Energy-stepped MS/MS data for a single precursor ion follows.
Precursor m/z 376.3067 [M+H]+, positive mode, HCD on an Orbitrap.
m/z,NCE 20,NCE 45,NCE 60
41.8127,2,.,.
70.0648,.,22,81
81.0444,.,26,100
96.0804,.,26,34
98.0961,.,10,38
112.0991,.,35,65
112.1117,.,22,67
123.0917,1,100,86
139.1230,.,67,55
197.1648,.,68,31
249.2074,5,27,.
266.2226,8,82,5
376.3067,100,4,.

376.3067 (C21H38N5O+) is most intense at low collision energy but is overtaken by 81.0444 (C4H5N2+) at high collision energy.
{"fragments": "266.2226 C15H28N3O+; 249.2074 C14H25N4+; 197.1648 C11H21N2O+; 139.1230 C8H15N2+; 123.0917 C7H11N2+; 112.1117 C7H14N+; 112.0991 C6H12N2+; 98.0961 C6H12N+", "formula": "C21H37N5O", "smiles": "CC(C(=O)N1CCCCCC1)N1CCCN(Cc2nccn2C(C)C)CC1"}
